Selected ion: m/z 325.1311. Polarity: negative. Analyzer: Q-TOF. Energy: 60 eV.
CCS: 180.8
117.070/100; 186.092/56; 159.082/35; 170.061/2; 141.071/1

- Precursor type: [M-H]-
- Chemical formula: C17H18N4O3
- 2D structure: Cc1nnc2n1CC(C(=O)O)N(C(=O)c1cccc3c1CCC3)C2
